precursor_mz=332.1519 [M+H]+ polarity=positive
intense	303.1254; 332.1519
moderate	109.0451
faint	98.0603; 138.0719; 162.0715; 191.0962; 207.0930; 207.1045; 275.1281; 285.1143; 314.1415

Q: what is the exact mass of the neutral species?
331.1445
Which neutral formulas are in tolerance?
C16H18FN5O2 (+0.5 ppm), C13H19F2N5O3 (-2.9 ppm), C10H25N3O7S (+10.0 ppm); 42 CHNOPSFCl formulas within 10 ppm
What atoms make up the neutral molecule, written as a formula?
C16H18FN5O2
Assign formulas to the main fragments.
303.1254 C15H16FN4O2+; 275.1281 C14H16FN4O+; 109.0451 C7H6F+
List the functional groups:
amide, lactam, benzene ring, aryl fluoride
Compound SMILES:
Cc1c(NC(=O)C2(C)CNC(=O)C2)nnn1Cc1ccccc1F
Structure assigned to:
N-{1-[(2-fluorophenyl)methyl]-5-methyl-1H-1,2,3-triazol-4-yl}-3-methyl-5-oxopyrrolidine-3-carboxamide
Instrument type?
Bruker timsTOF Pro 2
Which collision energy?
20 eV
Collision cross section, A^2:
178.1
